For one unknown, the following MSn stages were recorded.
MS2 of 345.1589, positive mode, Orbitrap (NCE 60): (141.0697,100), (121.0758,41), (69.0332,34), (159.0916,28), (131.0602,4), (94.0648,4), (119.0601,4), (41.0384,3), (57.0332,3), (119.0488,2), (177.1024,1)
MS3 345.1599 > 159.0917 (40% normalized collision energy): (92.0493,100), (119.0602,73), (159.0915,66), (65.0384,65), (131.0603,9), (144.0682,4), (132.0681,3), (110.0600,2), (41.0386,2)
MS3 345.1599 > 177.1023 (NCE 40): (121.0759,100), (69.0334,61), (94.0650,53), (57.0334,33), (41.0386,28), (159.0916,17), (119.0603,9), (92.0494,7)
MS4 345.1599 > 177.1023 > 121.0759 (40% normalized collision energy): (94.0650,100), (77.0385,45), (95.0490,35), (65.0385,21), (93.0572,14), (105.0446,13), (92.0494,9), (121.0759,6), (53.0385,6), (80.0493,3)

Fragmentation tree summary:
C22H21N2O2+ -(C12H10O2)-> C10H11N2+
C22H21N2O2+ -(C12H8O)-> C10H13N2O+ -(C3H4O)-> C7H9N2+
ADDUCT: [M+H]+
FORMULA: C22H20N2O2
SMILES: c1cccc2cccc(CC(=O)N3CC(C)C(=O)Nc4ccccc43)c12
NAME: 3-methyl-5-[2-(naphthalen-1-yl)acetyl]-2,3,4,5-tetrahydro-1H-1,5-benzodiazepin-2-one
